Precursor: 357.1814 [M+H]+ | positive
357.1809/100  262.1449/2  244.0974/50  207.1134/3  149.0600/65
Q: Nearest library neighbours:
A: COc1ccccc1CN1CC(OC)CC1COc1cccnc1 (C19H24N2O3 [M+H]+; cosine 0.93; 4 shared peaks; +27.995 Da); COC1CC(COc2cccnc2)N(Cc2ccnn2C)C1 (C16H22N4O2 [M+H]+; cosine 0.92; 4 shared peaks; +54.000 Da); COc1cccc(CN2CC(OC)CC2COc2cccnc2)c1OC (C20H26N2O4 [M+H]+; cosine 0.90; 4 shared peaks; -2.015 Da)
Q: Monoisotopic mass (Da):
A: 356.1736
Q: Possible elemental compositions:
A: C20H24N2O4 (+1.4 ppm), C15H25ClN6O2 (+3.9 ppm), C8H21F5N8O2 (+9.4 ppm), C16H34ClO2PS (+10.0 ppm); 61 CHNOPSFCl formulas within 10 ppm
Q: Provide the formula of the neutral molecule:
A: C20H24N2O4
Q: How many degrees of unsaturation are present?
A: 10
Q: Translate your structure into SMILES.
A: c1ncccc1OCC1CC(OC)CN1Cc1cccc2c1OCCO2
Q: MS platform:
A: Bruker timsTOF Pro 2
Q: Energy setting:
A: 20 eV
Q: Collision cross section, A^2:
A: 179.8
